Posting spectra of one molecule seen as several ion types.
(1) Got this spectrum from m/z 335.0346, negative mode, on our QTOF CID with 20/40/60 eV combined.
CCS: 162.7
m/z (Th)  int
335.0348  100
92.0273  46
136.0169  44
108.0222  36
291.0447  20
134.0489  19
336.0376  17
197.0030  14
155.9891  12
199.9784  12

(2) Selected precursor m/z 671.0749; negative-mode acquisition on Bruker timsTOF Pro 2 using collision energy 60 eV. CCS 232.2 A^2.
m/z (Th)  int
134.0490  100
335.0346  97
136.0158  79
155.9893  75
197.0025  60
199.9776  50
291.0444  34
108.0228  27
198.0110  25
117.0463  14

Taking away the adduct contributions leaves 336.0419 from 335.0346 as [M-H]-, 336.0411 from 671.0749 as [2M-H]-.
formula	C14H12N2O6S
fragments	from the [2M-H]- precursor, 335.0346 C14H11N2O6S-; 291.0444 C13H11N2O4S-; 197.0025 C7H5N2O3S-; 134.0490 C7H6N2O-; 117.0463 C7H5N2-
name	5-[(2-carbamoylphenyl)sulfamoyl]-2-hydroxybenzoic acid
smiles	NC(=O)c1ccccc1NS(=O)(=O)c1ccc(O)c(C(=O)O)c1
